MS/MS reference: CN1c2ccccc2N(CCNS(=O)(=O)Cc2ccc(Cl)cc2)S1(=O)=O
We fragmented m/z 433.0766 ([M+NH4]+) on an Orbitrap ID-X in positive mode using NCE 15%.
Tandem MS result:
m/z 352.0870 h 100, m/z 135.0909 h 48, m/z 125.0147 h 12
